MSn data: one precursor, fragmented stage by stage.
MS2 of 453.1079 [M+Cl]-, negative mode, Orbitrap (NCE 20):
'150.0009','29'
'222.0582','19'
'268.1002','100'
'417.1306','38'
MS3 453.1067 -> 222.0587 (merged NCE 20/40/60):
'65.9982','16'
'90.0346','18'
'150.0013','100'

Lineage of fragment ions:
C21H26ClN2O3S2- -(C10H14ClNOS)-> C11H12NO2S-
FORMULA: C21H26N2O3S2
SMILES: CCOC(=O)c1c(NC(=S)NCc2ccccc2)sc2c1CC(C)(CC)OC2
NAME: ethyl 2-(benzylcarbamothioylamino)-5-ethyl-5-methyl-4,7-dihydrothieno[2,3-c]pyran-3-carboxylate
